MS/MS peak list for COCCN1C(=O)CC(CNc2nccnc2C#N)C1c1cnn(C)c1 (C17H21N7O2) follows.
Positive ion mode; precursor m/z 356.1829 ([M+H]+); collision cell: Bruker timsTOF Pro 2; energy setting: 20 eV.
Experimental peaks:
142.0871 669
149.0719 22
154.0871 999
161.0719 20
192.1137 310
204.1139 434
224.1400 643
236.1401 396
324.1541 25
356.1838 111
